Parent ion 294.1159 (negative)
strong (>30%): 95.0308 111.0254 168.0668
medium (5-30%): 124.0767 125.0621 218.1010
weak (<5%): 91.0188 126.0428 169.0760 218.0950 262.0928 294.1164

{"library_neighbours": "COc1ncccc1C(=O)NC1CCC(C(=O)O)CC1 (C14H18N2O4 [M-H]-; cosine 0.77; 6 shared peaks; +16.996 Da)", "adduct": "[M-H]-", "neutral_mass": "295.1220", "candidate_formulas": "C9H22N5O2PS (0.0 ppm), C15H18FNO4 (+4.0 ppm), C12H22FNO4S (-7.4 ppm), C11H20F2N3O2P (-10.0 ppm); 25 CHNOPSFCl formulas within 10 ppm", "formula": "C15H18FNO4", "precursor_ion": "C15H17FNO4-", "smiles": "COc1ccc(F)cc1C(=O)NC1CCC(C(=O)O)CC1", "instrument": "Bruker timsTOF Pro 2", "collision_energy": "40 eV", "ccs": "178.0"}
